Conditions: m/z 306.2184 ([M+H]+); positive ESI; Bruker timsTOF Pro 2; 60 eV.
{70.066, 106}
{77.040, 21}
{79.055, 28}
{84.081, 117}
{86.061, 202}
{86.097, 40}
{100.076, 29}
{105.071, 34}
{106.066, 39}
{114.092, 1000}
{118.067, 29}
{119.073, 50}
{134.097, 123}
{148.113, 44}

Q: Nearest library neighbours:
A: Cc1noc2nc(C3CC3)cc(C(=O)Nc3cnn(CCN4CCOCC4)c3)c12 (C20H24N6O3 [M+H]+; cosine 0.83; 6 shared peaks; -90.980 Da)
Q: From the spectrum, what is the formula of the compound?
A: C17H27N3O2
Q: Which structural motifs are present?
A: amide; tertiary amine; benzene ring; morpholine
Q: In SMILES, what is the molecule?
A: CCc1cccc(NC(=O)CN(C)CCN2CCOCC2)c1
Q: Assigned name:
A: N-(3-ethylphenyl)-2-{methyl[2-(morpholin-4-yl)ethyl]amino}acetamide
